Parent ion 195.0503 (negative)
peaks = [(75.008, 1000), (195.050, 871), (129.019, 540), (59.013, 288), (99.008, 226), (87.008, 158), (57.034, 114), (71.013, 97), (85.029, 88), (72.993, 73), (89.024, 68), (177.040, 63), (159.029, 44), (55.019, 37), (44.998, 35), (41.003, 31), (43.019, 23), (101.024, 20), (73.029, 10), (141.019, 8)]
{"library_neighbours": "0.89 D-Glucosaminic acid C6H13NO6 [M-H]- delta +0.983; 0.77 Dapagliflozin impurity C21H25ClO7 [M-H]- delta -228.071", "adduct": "[M-H]-", "neutral_mass": "196.0583", "formula": "C6H12O7", "precursor_ion": "C6H11O7-", "np_class": "Carbohydrates; Saccharides", "name": "gluconic acid", "smiles": "O=C(O)C(O)C(O)C(O)C(O)CO", "instrument": "Orbitrap ID-X", "collision_energy": "merged NCE 20/30/60"}
